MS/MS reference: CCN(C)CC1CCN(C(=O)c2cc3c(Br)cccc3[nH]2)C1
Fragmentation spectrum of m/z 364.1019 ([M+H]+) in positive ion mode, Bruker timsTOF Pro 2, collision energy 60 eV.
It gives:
72.081 : 16 [C4H10N+] / 84.081 : 29 [C5H10N+] / 88.031 : 3 / 143.037 : 2 [C9H5NO+] / 143.156 : 7 [C8H19N2+] / 166.950 : 100 / 193.961 : 79 [C8H5BrN+] / 221.956 : 92 [C9H5BrNO+]
